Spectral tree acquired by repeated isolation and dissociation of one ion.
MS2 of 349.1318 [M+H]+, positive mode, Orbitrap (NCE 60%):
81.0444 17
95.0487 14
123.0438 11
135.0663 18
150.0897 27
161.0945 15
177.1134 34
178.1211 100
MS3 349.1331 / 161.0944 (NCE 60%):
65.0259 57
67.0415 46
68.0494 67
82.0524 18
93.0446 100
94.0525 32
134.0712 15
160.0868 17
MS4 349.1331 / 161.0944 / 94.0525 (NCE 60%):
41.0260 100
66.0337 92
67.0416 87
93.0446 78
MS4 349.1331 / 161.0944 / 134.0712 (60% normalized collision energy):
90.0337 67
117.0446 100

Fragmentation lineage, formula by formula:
C16H21N4O3S+, minus C7H10NO3S gives C9H11N3+, minus C4H5N gives C5H6N2+
C16H21N4O3S+, minus C7H10NO3S gives C9H11N3+, minus C2H3 gives C7H8N3+
1. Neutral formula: C16H20N4O3S
2. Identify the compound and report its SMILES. c1cc(OC)ccc1S(=O)(=O)NCc1ccnc(N2CCCC2)n1
